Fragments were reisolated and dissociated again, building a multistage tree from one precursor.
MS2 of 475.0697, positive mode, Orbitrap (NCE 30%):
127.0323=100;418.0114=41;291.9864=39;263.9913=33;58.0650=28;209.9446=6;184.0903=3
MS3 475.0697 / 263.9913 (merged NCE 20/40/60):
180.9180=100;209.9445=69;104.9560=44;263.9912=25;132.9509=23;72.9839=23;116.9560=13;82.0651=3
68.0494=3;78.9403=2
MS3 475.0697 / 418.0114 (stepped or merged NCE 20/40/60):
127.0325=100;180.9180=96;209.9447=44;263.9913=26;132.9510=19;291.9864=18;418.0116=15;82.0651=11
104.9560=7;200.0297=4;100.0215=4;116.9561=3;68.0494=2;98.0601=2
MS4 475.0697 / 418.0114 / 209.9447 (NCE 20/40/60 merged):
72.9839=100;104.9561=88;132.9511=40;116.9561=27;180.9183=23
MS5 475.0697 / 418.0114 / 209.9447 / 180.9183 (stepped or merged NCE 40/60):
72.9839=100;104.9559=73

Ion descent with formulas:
C18H24ClN4O3S3+, minus C9H13N3OS gives C9H11ClNO2S2+
C18H24ClN4O3S3+, minus C3H7N gives C15H17ClN3O3S3+, minus C10H12N2OS gives C5H5ClNO2S2+, minus CH3N gives C4H2ClO2S2+
Which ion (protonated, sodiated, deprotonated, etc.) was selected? [M+H]+
What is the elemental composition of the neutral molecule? C18H23ClN4O3S3
State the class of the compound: Piperidinecarboxylic acids and derivatives
Putative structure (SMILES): CCN1CCc2nc(NC(=O)C3CCN(S(=O)(=O)c4ccc(Cl)s4)CC3)sc2C1
